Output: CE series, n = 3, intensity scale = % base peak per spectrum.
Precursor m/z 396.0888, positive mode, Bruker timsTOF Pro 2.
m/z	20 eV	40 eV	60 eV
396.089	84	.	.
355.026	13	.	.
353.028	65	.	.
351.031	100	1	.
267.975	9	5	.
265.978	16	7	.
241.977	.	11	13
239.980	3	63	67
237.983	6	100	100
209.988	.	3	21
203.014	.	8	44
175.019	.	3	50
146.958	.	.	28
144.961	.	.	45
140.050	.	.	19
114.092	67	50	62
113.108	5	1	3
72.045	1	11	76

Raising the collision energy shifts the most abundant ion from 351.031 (C16H13Cl2N2O3+) to 237.983 (C11H6Cl2NO+).
Which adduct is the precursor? [M+H]+. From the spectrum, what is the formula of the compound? C18H19Cl2N3O3. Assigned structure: CN(C)C(=O)CCCNC(=O)c1cccc(Oc2ccc(Cl)c(Cl)c2)n1.
